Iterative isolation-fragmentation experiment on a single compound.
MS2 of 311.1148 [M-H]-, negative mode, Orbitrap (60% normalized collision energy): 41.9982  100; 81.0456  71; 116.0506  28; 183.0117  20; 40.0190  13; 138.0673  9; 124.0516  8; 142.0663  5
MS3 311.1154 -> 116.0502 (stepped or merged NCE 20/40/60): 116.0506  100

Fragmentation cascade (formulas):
C16H15N4O3- -(C8H9N3O3)-> C8H6N-
What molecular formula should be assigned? C16H16N4O3
Give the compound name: 3-(1H-indol-3-yl)-2-[(5-methyl-1H-pyrazol-3-yl)formamido]propanoic acid
Write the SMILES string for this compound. Cc1cc(C(=O)NC(Cc2c[nH]c3ccccc23)C(=O)O)n[nH]1
